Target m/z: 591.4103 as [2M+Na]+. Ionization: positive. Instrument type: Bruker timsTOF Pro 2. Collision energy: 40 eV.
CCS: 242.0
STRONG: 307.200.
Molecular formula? C15H28N2O3. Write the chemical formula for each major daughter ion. 307.200 C15H28N2NaO3+.
